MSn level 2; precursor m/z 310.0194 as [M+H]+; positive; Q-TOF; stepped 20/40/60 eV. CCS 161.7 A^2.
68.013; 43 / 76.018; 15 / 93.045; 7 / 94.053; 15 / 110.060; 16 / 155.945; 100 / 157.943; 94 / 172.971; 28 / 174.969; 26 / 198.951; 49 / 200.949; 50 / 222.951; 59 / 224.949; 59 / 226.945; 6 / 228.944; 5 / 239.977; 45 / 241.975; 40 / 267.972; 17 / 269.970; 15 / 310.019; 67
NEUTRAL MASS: 309.0113
FORMULA: C12H12BrN3O2
FRAGMENTS: 267.972 C9H7BrN3O2+; 239.977 C8H7BrN3O+; 198.951 C6H4BrN2O+; 172.971 C5H6BrN2+; 155.945 C5H3BrN+; 110.060 C6H8NO+; 76.018 C5H2N+; 68.013 C3H2NO+
NEUTRAL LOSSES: C3H6 (propene) to 267.972
GROUPS: amide; pyridine; aryl bromide
SMILES: CC(C)c1cc(C(=O)Nc2ncccc2Br)on1
